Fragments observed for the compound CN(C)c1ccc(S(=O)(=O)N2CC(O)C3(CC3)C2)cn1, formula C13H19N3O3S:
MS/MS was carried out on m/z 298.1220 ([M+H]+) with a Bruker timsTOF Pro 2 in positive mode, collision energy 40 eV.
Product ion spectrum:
79.0423 | 3;
80.0500 | 6;
82.0660 | 3;
94.0660 | 13;
107.0611 | 9;
108.0689 | 19;
110.0609 | 5;
111.0923 | 6;
112.0764 | 6;
121.0767 | 25;
122.0845 | 100;
137.0717 | 12;
138.0793 | 2;
139.0873 | 68;
187.0542 | 11;
214.0652 | 15;
298.1232 | 4
